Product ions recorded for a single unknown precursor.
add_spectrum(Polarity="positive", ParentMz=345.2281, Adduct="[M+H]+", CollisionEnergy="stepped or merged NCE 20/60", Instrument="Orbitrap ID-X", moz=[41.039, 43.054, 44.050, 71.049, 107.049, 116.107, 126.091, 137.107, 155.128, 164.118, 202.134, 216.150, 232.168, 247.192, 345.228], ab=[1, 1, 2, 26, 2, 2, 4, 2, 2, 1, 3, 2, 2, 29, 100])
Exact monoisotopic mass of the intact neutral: 344.2212. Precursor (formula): C19H29N4O2+. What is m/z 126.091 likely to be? C7H12NO+. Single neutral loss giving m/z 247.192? C5H6O2. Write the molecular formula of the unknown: C19H28N4O2. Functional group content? amide, aniline nitrogen, pyrrolidine. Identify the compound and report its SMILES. CC(C)(C)c1ccc(N2CC3CN(C(=O)C4CCCO4)CC3C2)nn1.
